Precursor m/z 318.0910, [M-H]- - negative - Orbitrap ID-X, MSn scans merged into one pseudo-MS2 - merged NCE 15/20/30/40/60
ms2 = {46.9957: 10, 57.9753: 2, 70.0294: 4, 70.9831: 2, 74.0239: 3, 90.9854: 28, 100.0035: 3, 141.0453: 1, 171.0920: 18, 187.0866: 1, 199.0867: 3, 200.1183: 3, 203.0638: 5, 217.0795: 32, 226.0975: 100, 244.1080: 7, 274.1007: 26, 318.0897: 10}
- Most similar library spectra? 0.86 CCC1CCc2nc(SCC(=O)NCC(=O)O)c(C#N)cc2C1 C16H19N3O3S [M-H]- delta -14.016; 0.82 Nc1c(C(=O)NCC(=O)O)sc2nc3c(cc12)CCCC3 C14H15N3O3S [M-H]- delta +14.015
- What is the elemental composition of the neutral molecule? C15H17N3O3S
- How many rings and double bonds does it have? 9
- Functional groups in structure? carboxylic acid, amide, nitrile, thioether, pyridine
- What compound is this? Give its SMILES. C1CCCc2nc(SCC(=O)NCC(=O)O)c(C#N)cc2C1
- Which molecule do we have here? ({[(3-cyano-6,7,8,9-tetrahydro-5H-cyclohepta[b]pyridin-2-yl)sulfanyl]acetyl}amino)acetic acid
